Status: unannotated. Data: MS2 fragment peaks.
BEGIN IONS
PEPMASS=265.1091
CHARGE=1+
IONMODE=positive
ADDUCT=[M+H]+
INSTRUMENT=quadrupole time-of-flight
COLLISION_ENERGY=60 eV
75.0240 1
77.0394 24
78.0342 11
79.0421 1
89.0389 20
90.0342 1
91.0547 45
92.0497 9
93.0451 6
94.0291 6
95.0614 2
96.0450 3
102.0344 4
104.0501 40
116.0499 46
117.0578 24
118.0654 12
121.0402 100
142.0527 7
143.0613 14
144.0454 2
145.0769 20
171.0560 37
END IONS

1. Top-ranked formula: C15H12N4O
2. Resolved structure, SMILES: O=C(Nc1cccnc1)c1cn(-c2ccccc2)cn1
